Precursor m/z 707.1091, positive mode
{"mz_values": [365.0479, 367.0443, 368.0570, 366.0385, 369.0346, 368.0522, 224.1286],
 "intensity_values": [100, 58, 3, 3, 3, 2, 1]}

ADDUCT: [2M+Na]+
NEUTRAL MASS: 342.0594
FORMULA: C18H15ClN2OS
INSTRUMENT: Bruker timsTOF Pro 2
COLLISION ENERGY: 60 eV
CCS: 249.9
